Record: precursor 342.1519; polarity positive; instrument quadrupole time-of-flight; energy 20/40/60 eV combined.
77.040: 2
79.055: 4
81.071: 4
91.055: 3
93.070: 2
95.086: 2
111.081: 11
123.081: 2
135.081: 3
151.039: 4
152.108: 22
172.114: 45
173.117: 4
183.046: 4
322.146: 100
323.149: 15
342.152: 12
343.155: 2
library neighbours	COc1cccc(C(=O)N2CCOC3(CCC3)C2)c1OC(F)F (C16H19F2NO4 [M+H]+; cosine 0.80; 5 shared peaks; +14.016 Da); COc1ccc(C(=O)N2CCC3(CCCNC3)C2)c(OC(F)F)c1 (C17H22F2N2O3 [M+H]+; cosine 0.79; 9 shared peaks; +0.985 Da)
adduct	[M+H]+
formula	C17H21F2NO4
fragments	322.146 C17H21FNO4+, 152.108 C9H14NO+, 111.081 C7H11O+
neutral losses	FH (hydrogen fluoride) to 322.146
rdbe	7
smiles	COc1cccc(C(=O)N2CCC3(CCCOC3)C2)c1OC(F)F
